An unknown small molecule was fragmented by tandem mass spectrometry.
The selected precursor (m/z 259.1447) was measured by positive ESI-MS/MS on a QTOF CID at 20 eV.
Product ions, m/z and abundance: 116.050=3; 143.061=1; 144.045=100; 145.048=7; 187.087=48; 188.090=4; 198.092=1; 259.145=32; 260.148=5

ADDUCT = [M+H]+
NEUTRAL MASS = 258.1368
FORMULA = C15H18N2O2
RDBE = 8
SMILES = CC1(C)COCCN1C(=O)c1cccc2[nH]ccc12
